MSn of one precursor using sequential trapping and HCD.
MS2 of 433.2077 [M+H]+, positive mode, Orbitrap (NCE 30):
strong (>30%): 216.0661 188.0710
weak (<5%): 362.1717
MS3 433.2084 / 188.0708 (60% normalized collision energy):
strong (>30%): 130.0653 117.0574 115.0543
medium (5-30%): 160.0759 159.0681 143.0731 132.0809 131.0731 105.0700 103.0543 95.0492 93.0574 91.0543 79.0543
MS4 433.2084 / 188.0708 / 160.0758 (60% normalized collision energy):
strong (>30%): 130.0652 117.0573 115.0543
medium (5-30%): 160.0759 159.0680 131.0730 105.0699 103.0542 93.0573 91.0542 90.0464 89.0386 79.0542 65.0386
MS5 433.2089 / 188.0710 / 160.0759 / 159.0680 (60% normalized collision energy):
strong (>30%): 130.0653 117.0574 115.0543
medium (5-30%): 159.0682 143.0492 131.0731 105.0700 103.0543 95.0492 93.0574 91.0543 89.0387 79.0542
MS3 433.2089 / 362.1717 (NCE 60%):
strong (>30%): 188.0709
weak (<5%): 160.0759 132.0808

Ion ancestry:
C21H29N4O6+, minus C10H19N3O4 gives C11H10NO2+, minus CO gives C10H10NO+, minus H gives C10H9NO+
C21H29N4O6+, minus C3H5NO gives C18H24N3O5+
Formula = C21H28N4O6
Smiles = C(=O)(NC(CCCCNC(=O)Cc1c(C)c2ccc(N)cc2oc1=O)C(=O)O)C(C)N
Name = D-Ala-Lys-AMCA
